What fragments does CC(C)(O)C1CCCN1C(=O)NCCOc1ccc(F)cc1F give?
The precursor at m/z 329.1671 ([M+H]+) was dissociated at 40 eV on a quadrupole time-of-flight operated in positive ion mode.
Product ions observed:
112.1129 999
84.0809 79
97.0891 66
96.0814 47
95.0860 37
138.0919 31
164.1067 21
